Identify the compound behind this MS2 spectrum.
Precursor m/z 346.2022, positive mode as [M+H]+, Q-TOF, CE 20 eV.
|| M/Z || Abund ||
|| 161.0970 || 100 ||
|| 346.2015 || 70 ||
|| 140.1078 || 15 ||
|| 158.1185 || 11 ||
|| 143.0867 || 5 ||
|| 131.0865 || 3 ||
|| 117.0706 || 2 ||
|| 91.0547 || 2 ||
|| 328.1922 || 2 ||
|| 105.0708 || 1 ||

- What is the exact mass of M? 345.1940
- Parent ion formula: C20H28NO4+
- Assign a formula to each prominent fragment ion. 161.0970 C11H13O+, 158.1185 C8H16NO2+, 140.1078 C8H14NO+
- Calculated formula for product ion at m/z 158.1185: C8H16NO2+
- Seeing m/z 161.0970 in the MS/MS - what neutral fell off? C9H15NO3
- Give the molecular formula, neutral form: C20H27NO4
- In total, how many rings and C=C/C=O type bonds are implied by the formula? 8
- What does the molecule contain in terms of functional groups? carboxylic acid; amide; benzene ring; piperidine
- Resolved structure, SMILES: O=C(O)CCC1CCCN(C(=O)C2(c3ccccc3)CCOCC2)C1
